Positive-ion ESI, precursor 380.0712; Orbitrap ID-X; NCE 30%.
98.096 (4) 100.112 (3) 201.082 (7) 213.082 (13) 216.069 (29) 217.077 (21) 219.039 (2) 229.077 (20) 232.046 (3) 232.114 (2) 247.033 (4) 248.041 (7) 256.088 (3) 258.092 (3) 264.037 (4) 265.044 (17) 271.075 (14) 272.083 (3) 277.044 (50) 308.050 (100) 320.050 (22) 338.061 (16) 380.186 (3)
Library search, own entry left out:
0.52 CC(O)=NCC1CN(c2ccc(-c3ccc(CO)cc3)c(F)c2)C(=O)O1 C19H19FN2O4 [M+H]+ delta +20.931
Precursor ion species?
[M+H]+
Write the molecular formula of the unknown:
C16H14FN3O5S
Compound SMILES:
COC(=O)CN1C(=O)N(c2ccc(C)c(F)c2)c2ncccc2S1(=O)=O
